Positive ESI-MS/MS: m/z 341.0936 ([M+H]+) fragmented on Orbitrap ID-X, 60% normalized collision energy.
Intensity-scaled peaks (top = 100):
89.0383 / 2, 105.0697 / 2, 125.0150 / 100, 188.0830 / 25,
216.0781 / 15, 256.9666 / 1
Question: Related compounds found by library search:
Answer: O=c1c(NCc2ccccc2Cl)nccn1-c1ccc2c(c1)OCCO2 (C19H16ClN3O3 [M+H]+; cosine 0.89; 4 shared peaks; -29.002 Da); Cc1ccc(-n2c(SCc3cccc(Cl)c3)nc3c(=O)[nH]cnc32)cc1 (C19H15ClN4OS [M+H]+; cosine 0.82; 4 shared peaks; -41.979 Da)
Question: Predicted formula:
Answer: C20H17ClO3
Question: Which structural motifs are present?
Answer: benzene ring, aryl chloride
Question: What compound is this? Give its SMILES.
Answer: O=c1oc2cc(OCc3ccccc3Cl)ccc2c2c1CCCC2
